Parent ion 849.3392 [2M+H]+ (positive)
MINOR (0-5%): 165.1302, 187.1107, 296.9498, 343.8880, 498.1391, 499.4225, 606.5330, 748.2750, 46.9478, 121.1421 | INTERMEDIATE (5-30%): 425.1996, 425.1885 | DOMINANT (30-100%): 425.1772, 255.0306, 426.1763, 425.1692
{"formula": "C23H25ClN4O2", "rdbe": "13", "smiles": "CCCC(=O)NC1CCN(C(=O)c2ccc3ncn(-c4ccc(Cl)cc4)c3c2)CC1", "instrument": "Bruker timsTOF Pro 2", "collision_energy": "60 eV", "ccs": "283.9"}
